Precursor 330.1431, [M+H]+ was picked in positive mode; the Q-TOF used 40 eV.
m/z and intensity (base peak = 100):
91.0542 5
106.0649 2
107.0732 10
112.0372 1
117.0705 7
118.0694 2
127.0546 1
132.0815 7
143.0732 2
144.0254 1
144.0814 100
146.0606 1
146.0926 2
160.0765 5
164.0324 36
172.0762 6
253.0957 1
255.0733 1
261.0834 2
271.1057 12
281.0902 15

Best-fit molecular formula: C15H18F3N3O2. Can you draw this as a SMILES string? CNC(=O)c1cc(C)ccc1NC1CCN(CC(F)(F)F)C1=O.
